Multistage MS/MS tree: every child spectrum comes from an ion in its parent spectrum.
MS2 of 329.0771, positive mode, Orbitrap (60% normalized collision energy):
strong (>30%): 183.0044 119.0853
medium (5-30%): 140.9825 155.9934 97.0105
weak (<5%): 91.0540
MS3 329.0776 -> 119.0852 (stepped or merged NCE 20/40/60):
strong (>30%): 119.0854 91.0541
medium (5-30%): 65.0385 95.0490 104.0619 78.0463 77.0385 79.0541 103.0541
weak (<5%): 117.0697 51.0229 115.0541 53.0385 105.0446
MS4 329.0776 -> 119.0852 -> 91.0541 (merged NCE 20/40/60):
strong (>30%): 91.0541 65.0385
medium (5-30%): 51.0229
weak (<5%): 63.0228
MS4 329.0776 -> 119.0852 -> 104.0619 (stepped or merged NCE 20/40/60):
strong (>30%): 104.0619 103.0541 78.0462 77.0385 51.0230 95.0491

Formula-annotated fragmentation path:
C17H17N2OS2+ -(C8H6N2OS2)-> C9H11+ -(C2H4)-> C7H7+
C17H17N2OS2+ -(C8H6N2OS2)-> C9H11+ -(CH3)-> C8H8+
adduct	[M+H]+
formula	C17H16N2OS2
smiles	Cc1ccc(CC(=O)Nc2nc(-c3cccs3)cs2)c(C)c1
